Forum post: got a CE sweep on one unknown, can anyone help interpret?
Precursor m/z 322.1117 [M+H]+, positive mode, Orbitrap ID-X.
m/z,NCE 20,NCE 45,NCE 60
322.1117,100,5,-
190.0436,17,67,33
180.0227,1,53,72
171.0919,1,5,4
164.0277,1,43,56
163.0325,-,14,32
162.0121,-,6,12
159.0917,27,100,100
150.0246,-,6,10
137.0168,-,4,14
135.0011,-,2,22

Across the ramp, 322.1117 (C17H16N5S+) is the base peak at the low end and 159.0917 (C10H11N2+) at the high end.
FRAGMENTS: 190.0436 C9H8N3S+, 164.0277 C7H6N3S+, 163.0325 C8H7N2S+, 162.0121 C7H4N3S+, 159.0917 C10H11N2+, 137.0168 C6H5N2S+, 135.0011 C6H3N2S+
FORMULA: C17H15N5S
SMILES: Cc1nc2ccccc2n1C1CN(c2nc3cnccc3s2)C1
